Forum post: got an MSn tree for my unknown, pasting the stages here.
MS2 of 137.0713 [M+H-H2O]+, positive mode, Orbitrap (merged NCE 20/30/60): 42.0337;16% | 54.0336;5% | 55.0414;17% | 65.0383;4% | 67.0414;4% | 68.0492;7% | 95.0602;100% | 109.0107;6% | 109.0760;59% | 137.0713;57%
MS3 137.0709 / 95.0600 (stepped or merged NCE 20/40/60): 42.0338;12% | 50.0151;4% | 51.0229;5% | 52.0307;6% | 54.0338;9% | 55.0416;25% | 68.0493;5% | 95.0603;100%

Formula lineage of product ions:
C7H9N2O+, minus C2H2O gives C5H7N2+
- So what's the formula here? C7H10N2O2
- Give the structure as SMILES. Cn1ccc(CCC(=O)O)n1
- Putative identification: 3-(1-methyl-1H-pyrazol-3-yl)propanoic acid
